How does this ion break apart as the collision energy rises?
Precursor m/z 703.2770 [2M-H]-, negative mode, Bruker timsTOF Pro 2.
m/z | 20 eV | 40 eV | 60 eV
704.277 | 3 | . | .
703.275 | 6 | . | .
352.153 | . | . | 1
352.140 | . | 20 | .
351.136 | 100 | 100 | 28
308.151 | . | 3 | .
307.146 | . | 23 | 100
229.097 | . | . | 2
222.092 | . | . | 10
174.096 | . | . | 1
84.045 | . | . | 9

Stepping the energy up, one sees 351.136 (C20H19N2O4-) lose its lead to 307.146 (C19H19N2O2-).
Fragments	351.136 C20H19N2O4-; 307.146 C19H19N2O2-
Formula	C20H20N2O4
Smiles	c1ccc(C(=O)O)cc1C(=O)NCc1cccc(CN2CCCC2=O)c1
Name	3-[({3-[(2-oxopyrrolidin-1-yl)methyl]phenyl}methyl)carbamoyl]benzoic acid
